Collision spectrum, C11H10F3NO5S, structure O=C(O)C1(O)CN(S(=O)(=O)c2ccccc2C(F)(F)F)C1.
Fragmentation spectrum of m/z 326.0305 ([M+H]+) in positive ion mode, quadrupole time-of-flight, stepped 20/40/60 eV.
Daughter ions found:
TALL (> 30 %): 102.0343 145.0266 260.0195 306.0246 326.0312
MEDIUM (5–30 %): 186.0025 218.0089 258.0239
CCS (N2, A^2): 158.0
